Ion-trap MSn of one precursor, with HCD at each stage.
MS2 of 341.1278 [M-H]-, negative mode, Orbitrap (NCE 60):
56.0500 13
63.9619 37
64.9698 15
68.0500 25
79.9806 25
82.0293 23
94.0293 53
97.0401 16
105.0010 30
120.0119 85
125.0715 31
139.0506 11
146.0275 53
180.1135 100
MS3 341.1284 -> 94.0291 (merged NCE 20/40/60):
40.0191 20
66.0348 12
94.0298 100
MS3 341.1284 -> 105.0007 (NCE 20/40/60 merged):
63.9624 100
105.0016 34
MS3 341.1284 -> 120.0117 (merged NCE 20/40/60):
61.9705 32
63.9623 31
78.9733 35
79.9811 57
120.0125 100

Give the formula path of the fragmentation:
C14H21N4O4S- -(C11H16N4O2)-> C3H5O2S-
C14H21N4O4S- -(C11H15N3O2)-> C3H6NO2S-
From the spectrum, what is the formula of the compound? C14H22N4O4S
Canonical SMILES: Cn1cc(N2CCC(NS(=O)(=O)C3CC3)CC2)c(=O)n(C)c1=O
